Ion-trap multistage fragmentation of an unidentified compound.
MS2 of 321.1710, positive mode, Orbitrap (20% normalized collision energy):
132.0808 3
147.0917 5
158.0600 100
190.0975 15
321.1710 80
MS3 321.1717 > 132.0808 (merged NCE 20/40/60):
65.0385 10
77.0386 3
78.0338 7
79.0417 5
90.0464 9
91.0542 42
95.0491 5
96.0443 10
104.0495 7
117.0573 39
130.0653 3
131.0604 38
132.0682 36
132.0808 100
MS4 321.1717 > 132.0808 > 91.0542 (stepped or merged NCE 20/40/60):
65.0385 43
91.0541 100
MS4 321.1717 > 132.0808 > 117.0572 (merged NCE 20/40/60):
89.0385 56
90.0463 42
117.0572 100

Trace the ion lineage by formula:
C19H21N4O+ -(C10H11N3O)-> C9H10N+ -(C2H3N)-> C7H7+
C19H21N4O+ -(C10H11N3O)-> C9H10N+ -(CH3)-> C8H7N+
- Ion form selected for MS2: [M+H]+
- From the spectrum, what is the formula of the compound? C19H20N4O
- Structural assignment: Cn1c(C(=O)NC2CCN(c3ccccn3)C2)cc2ccccc21
